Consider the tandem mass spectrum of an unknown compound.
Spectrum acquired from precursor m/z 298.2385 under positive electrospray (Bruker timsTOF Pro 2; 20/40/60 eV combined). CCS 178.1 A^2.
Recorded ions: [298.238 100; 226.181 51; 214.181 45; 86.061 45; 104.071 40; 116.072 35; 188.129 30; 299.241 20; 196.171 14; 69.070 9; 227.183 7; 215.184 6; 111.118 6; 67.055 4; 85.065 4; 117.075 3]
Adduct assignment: [M+H]+
Single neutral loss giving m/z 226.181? C4H8O
Give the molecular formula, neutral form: C17H31NO3
Identify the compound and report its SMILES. CC1CCCC(C)C1N(C)C(=O)CCOC1CCOCC1
